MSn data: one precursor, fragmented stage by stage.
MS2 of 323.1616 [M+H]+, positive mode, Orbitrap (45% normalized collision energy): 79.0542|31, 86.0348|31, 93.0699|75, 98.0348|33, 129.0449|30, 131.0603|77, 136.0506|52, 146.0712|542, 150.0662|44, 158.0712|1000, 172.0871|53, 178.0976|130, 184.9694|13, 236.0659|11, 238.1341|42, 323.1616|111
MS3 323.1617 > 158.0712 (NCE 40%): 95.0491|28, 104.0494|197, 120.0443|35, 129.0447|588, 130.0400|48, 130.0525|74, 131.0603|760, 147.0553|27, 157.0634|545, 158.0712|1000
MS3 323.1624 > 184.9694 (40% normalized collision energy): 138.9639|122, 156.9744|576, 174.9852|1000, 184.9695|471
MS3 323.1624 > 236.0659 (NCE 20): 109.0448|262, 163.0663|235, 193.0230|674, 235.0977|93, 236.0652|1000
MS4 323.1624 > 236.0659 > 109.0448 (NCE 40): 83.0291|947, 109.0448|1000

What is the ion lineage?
C17H19N6O+ -(C8H11N3O)-> C9H8N3+
Neutral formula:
C17H18N6O
Propose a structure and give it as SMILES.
O=c1[nH]nc(C2C(C3CC3)CCN2c2ncnc3ccccc23)[nH]1
